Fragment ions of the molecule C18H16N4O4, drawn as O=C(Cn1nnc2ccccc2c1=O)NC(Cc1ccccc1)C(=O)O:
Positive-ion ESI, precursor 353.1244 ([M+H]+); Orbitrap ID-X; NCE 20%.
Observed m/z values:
120.0443:382 121.0283:535 132.0443:354 132.0807:999[C9H10N+] 150.0548:234 177.0658:291 251.1176:224 279.1126:265
